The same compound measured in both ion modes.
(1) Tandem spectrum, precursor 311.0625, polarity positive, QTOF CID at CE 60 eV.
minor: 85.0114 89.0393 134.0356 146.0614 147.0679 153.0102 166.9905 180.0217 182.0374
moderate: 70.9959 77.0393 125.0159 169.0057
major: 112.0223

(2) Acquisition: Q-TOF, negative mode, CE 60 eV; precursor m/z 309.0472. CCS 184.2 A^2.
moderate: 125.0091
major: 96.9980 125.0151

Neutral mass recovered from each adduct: 310.0552 from 311.0625 as [M+H]+, 310.0545 from 309.0472 as [M-H]-.
{"formula": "C14H15ClN2O2S", "fragments": "from the [M+H]+ precursor, 169.0057 C8H6ClO2+, 125.0159 C7H6Cl+, 112.0223 C5H6NS+, 77.0393 C6H5+", "smiles": "Cc1ncc(CN(C)Cc2c(Cl)cccc2C(=O)O)s1"}
